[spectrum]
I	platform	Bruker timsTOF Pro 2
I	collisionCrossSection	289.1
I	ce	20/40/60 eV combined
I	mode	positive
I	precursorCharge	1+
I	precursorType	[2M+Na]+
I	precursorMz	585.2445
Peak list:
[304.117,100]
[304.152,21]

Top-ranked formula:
C15H15N5O
